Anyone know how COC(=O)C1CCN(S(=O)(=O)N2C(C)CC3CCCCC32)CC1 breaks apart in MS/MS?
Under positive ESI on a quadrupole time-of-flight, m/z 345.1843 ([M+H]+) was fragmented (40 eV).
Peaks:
m/z | RelativeIntensity | assignment
67.054 | 71 | C5H7+
81.070 | 269 | C6H9+
82.065 | 132 | C5H8N+
95.086 | 224 | C7H11+
96.082 | 87 | C6H10N+
123.117 | 63 | C9H15+
138.128 | 120 | C9H16N+
163.054 | 54 | C5H11N2O2S+
178.054 | 1000 | C6H12NO3S+
180.050 | 62 | 
189.069 | 81 | C7H13N2O2S+
206.048 | 143 | C7H12NO4S+
CCS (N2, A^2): 175.4
